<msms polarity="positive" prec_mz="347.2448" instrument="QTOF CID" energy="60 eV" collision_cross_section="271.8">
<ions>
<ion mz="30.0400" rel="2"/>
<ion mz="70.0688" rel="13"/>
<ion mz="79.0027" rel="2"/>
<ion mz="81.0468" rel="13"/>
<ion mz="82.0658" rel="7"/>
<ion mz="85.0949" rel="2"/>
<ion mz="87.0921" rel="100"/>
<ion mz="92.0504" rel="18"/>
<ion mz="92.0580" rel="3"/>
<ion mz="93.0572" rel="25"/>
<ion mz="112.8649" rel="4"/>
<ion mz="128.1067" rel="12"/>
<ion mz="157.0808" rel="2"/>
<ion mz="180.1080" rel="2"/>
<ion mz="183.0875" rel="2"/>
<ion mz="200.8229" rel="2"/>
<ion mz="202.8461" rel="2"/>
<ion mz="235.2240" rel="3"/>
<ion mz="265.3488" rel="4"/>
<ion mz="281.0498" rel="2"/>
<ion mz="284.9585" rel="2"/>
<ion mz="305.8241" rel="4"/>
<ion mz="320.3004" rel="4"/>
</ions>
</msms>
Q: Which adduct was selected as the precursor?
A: [M+H]+
Q: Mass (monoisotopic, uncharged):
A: 346.2369
Q: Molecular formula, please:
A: C19H30N4O2
Q: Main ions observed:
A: 93.0572 C6H7N+, 92.0504 C6H6N+, 87.0921 C4H11N2+, 82.0658 C5H8N+
Q: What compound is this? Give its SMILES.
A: c1cc(CNC(=O)N2CCN(C(C)(C)CC)CC2)ccc1C(=O)NC
Q: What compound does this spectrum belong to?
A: 4-(2-methylbutan-2-yl)-N-{[4-(methylcarbamoyl)phenyl]methyl}piperazine-1-carboxamide
